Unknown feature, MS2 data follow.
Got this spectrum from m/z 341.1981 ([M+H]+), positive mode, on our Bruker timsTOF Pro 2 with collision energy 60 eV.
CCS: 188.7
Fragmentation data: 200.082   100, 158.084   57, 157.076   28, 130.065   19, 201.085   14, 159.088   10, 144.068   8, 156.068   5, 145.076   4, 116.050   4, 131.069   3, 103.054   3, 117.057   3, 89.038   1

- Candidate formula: C19H24N4O2
- What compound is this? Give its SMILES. C1CCC2CN(C(=O)NCc3cccc(-n4ccnc4)c3)CC1C2O
- Compound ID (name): 9-hydroxy-N-{[3-(1H-imidazol-1-yl)phenyl]methyl}-3-azabicyclo[3.3.1]nonane-3-carboxamide
